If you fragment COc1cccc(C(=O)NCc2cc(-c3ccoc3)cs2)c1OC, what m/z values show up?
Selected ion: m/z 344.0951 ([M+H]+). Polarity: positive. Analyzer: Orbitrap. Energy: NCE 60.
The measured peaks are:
91.054; 14
95.049; 3
121.028; 3
122.036; 18
134.018; 27
135.026; 87
150.031; 5
163.021; 100
165.055; 85
168.042; 5
